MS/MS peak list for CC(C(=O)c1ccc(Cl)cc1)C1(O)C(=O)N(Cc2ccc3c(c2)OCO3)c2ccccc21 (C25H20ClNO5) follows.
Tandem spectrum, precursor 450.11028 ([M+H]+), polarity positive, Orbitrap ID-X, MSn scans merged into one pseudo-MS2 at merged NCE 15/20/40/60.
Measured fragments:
{138.99430, 100}; {135.04385, 81}; {75.02283, 69}; {139.00556, 49}; {51.02289, 41};
{129.01001, 31}; {77.03846, 29}; {110.99950, 13}
